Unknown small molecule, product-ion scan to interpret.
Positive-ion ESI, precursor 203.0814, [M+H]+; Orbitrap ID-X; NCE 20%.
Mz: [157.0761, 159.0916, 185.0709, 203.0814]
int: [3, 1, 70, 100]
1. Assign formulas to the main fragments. 185.0709 C11H9N2O+, 157.0761 C10H9N2+
2. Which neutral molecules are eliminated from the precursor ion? H2O (water) to 185.0709, CH2O2 (formic acid (or H2O + CO)) to 157.0761
3. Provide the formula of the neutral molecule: C11H10N2O2
4. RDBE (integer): 8
5. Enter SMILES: O=C(O)c1cccn1Cc1ccncc1
